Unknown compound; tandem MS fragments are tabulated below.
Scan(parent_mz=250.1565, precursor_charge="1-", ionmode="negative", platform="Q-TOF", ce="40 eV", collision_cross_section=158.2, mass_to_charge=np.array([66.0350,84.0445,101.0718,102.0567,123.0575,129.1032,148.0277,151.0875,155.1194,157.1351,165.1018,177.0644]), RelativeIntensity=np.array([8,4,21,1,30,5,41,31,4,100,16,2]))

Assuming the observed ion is [M-H]-, M is 250.1565 + 1.0073 = 251.1638 Da.
Within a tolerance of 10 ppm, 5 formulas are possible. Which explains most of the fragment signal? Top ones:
C13H21N3O2 +1.6 ppm, 99%
C10H22FN3O3 -3.0 ppm, 62%
C11H26NO3P -5.0 ppm, 41%
C8H22ClN7 +5.0 ppm, 51%
C13H21N3O2 accounts for the largest share of fragment intensity and is selected (+1.6 ppm, RDBE 5).
Product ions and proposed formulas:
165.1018 C9H13N2O-, loss of C4H7NO
157.1351 C8H17N2O-, loss of C5H3NO
151.0875 C8H11N2O-, loss of C5H9NO
148.0277 C7H4N2O2-, loss of C6H16N
123.0575 C6H7N2O-, loss of C7H13NO
101.0718 C4H9N2O-, loss of C9H11NO
66.0350 C4H4N-, loss of C9H16N2O2
Fragment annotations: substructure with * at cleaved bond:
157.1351 *N(CC)CC(=O)NC(C)(C)C
151.0875 *CN(CC)C(=O)c1ccc[nH]1
148.0277 *C(=O)CN(*)C(=O)c1ccc[nH]1
101.0718 *NC(=O)CN(*)CC
ID: CCN(CC(=O)NC(C)(C)C)C(=O)c1ccc[nH]1  FORMULA: C13H21N3O2
